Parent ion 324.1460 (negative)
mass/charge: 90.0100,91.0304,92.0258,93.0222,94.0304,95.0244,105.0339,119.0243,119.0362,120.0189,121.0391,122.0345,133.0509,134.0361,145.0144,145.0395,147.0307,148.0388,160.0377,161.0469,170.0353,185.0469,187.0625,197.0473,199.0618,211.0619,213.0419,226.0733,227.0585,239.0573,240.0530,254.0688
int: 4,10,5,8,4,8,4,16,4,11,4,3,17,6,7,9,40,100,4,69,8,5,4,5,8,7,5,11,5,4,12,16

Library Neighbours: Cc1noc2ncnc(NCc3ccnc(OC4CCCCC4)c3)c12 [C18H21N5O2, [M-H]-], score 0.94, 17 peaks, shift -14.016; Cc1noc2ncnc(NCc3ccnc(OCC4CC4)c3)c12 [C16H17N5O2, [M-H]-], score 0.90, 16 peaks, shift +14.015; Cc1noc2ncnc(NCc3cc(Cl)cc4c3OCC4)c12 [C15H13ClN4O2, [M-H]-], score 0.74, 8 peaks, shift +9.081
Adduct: [M-H]-
Neutral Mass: 325.1539
Formula: C17H19N5O2
Groups: pyridine, pyrimidine
Smiles: C1CCCC1Oc1cc(CNc2ncnc3onc(C)c23)ccn1
Name: N-{[2-(cyclopentyloxy)pyridin-4-yl]methyl}-3-methyl-[1,2]oxazolo[5,4-d]pyrimidin-4-amine
Instrument: Bruker timsTOF Pro 2
Collision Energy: 60 eV
Ccs: 186.9
